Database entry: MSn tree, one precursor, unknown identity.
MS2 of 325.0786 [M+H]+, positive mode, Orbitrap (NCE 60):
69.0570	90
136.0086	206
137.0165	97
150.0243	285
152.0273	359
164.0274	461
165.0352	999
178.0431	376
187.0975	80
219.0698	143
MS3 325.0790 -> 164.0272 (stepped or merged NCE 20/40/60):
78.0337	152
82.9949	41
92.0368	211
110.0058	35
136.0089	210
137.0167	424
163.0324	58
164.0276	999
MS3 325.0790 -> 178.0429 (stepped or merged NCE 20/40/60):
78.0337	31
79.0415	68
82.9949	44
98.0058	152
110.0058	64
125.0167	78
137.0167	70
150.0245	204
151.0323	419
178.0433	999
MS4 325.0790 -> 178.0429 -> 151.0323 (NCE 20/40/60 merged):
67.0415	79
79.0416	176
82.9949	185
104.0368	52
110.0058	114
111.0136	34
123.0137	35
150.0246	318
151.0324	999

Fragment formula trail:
C13H17N4O2S2+ -(C6H11NO2S)-> C7H6N3S+
C13H17N4O2S2+ -(C5H9NO2S)-> C8H8N3S+ -(CHN)-> C7H7N2S+
What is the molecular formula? C13H16N4O2S2
Deduced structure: O=S(=O)(C1CC1)N1CCN(c2nc3cnccc3s2)CC1
